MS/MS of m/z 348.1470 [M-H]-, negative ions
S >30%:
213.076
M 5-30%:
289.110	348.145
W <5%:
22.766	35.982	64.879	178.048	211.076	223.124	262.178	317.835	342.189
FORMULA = C19H19N5O2
SMILES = NC(=O)CN(Cc1ccccc1)c1cccc(NC(=O)c2cnc[nH]2)c1
INSTRUMENT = Bruker timsTOF Pro 2
COLLISION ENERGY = 40 eV
CCS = 197.1
